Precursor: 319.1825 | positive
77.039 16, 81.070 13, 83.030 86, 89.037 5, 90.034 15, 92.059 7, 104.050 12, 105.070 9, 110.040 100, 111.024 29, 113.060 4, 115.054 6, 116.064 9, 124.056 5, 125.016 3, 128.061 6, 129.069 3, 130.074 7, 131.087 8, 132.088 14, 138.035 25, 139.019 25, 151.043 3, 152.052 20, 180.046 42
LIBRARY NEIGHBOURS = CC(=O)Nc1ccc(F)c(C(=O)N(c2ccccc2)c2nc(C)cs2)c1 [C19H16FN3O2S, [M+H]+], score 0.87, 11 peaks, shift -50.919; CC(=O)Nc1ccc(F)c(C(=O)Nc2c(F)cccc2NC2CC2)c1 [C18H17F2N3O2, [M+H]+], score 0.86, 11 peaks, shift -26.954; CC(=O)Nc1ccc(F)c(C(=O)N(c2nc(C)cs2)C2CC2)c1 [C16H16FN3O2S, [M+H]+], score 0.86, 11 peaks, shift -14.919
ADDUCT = [M+H-H2O]+
FORMULA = C18H25FN2O3
SMILES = CC(=O)Nc1ccc(F)c(C(=O)NCC(C)(O)C2CCCCC2)c1
NAME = N-(2-cyclohexyl-2-hydroxypropyl)-5-acetamido-2-fluorobenzamide
INSTRUMENT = Bruker timsTOF Pro 2
COLLISION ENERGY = 60 eV
CCS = 184.1
